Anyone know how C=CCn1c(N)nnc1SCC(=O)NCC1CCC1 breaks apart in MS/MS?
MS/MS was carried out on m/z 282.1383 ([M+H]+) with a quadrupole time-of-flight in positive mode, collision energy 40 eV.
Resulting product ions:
83.061 <0.100>
110.072 <0.105> <C5H8N3+>
113.018 <0.107>
123.068 <0.061> <C5H7N4+>
127.008 <0.222> <C3H3N4S+>
128.016 <0.163> <C5H6NOS+>
129.024 <0.094> <C3H5N4S+>
135.068 <0.160>
141.024 <0.129> <C4H5N4S+>
155.039 <0.257> <C5H7N4S+>
169.055 <1.000> <C6H9N4S+>
197.050 <0.269> <C7H9N4OS+>
CCS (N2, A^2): 170.1
